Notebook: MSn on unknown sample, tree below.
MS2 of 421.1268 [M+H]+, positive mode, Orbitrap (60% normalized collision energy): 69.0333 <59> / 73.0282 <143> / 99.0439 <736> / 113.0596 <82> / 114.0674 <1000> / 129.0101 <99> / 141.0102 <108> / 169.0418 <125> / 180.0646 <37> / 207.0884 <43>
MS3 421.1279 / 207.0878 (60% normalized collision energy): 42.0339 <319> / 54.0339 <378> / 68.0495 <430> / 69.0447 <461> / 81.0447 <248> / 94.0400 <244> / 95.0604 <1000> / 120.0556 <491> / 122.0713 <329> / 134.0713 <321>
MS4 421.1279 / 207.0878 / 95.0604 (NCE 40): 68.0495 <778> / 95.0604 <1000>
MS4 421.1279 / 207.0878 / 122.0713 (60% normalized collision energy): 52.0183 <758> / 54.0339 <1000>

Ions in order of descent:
C19H22ClN4O5+, minus C10H11ClO3 gives C9H11N4O2+
1. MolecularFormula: C19H21ClN4O5
2. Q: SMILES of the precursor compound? Cn1c(=O)c2c(ncn2CCOC(=O)C(C)(C)Oc2ccc(Cl)cc2)n(C)c1=O
3. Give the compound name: Etofylline clofibrate
